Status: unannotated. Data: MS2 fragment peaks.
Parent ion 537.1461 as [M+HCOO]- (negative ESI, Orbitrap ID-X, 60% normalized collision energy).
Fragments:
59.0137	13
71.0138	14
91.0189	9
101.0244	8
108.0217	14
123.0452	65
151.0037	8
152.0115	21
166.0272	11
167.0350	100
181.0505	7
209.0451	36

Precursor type [M+HCOO]-; M(neutral) = 537.1461 - 44.9982 = 492.1479 Da.
211 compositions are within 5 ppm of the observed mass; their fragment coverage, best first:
C20H28O14 0.0 ppm, 100%
C16H24F4N4O9 -0.1 ppm, 100%
C26H25F4O3P +0.3 ppm, 100%
C20H19F3N8O4 -0.5 ppm, 100%
Parsimony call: C20H28O14 (0.0 ppm, RDBE 7) beats C16H24F4N4O9, which covers the fragments equally but needs more heteroatom kinds.
What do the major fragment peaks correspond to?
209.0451 C10H9O5-, loss of C11H20O11
167.0350 C8H7O4-, loss of C13H22O12
166.0272 C8H6O4-, loss of C13H23O12
152.0115 C7H4O4-, loss of C14H25O12
123.0452 C7H7O2-, loss of C14H22O14
108.0217 C6H4O2-, loss of C15H25O14
91.0189 C6H3O-, loss of C15H26O15
71.0138 C3H3O2-, loss of C18H26O14
59.0137 C2H3O2-, loss of C19H26O14; acetate or sugar cross-ring ion
Here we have 6-O-Vanilloylsucrose, C20H28O14, whose SMILES is COc1cc(C(=O)OCC2OC(OC3(CO)OC(CO)C(O)C3O)C(O)C(O)C2O)ccc1O.
